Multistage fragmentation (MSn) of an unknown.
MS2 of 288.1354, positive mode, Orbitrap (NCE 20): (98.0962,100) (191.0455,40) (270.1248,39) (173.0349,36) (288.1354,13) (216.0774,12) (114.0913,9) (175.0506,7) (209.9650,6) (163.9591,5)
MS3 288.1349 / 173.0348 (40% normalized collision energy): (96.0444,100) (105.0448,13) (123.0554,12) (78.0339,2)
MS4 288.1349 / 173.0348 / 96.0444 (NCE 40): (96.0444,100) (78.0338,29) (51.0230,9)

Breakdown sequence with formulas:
C15H18N3O3+, minus C6H13NO gives C9H5N2O2+
What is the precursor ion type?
[M+H]+
Formula:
C15H17N3O3
Proposed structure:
O=C(c1cnc2ccccn2c1=O)N(CCO)C1CCC1
State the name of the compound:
N-cyclobutyl-N-(2-hydroxyethyl)-4-oxo-4H-pyrido[1,2-a]pyrimidine-3-carboxamide
